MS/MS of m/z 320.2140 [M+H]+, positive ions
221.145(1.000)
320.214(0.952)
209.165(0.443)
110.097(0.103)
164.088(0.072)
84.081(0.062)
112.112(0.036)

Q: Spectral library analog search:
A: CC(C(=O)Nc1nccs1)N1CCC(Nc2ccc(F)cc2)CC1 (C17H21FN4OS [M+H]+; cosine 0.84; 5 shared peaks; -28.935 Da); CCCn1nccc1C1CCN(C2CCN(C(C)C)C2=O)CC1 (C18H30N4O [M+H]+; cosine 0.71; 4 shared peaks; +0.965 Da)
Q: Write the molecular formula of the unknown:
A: C18H26FN3O
Q: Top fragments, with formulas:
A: 221.145 C13H18FN2+; 209.165 C12H21N2O+; 164.088 C10H11FN+; 110.097 C7H12N+; 84.081 C5H10N+
Q: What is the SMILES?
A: CC(C(=O)N1CCCC1)N1CCC(Nc2ccccc2F)CC1
Q: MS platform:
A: Bruker timsTOF Pro 2
Q: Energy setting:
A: 20 eV
Q: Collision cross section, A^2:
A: 181.7
